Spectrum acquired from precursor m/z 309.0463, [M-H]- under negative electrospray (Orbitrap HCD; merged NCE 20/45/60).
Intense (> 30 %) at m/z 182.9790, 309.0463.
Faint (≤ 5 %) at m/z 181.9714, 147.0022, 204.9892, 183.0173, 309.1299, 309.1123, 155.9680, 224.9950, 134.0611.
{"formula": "C14H15ClN2O2S", "smiles": "O1CCCC1CCC(=O)Nc1nc2ccc(Cl)cc2s1"}
